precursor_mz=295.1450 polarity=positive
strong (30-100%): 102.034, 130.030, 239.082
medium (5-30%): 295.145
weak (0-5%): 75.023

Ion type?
[M+H]+
Candidate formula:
C18H18N2O2
Enter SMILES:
N#Cc1ccc(C(=O)Nc2cc(C(C)(C)C)ccc2O)cc1
Instrument:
Bruker timsTOF Pro 2
Energy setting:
stepped 20/40/60 eV
CCS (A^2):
180.1
